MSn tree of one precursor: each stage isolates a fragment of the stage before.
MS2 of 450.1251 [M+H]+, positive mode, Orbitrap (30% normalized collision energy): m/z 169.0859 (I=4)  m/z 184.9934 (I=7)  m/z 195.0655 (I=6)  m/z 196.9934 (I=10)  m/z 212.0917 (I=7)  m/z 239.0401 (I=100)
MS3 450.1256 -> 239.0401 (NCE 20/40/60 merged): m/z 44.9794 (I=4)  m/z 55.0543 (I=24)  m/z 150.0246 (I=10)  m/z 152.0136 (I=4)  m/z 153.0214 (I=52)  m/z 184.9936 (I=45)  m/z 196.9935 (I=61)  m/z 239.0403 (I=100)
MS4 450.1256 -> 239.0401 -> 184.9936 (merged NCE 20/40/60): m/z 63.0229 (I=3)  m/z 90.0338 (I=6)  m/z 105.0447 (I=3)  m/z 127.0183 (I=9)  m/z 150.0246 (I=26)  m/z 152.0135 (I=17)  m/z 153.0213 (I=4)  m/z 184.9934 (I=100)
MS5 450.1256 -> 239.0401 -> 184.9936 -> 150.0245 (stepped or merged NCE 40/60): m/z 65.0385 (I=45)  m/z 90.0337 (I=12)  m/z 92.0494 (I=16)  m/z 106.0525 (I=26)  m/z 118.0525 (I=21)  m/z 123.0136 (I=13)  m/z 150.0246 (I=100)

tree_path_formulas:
C21H25ClN3O4S+ -(C10H13NO4)-> C11H12ClN2S+ -(C4H6)-> C7H6ClN2S+ -(Cl)-> C7H6N2S+
Formula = C21H24ClN3O4S
Name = N-{[3-chloro-2-(pyrrolidin-1-yl)phenyl]carbamothioyl}-3,4,5-trimethoxybenzamide
Smiles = c1(NC(=S)NC(=O)c2cc(OC)c(OC)c(OC)c2)cccc(Cl)c1N1CCCC1
